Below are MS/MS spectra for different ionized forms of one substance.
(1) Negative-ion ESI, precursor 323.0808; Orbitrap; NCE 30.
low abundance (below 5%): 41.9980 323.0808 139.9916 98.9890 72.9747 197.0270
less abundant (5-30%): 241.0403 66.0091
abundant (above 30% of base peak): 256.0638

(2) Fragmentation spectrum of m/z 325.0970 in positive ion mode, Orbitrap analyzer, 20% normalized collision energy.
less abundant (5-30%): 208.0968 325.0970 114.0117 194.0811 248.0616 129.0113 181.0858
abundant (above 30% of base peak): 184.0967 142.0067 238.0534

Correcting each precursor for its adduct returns 324.0881 from 323.0808 as [M-H]-; 324.0897 from 325.0970 as [M+H]+.
Q: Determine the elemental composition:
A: C13H16N4O4S
Q: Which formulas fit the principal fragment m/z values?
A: from the [M+H]+ precursor, 238.0534 C11H12NO3S+; 208.0968 C11H14NO3+; 184.0967 C9H14NO3+; 142.0067 C4H4N3OS+; 114.0117 C3H4N3S+
Q: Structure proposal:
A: COc1cc(NC(=O)CSc2cn[nH]n2)cc(OC)c1OC
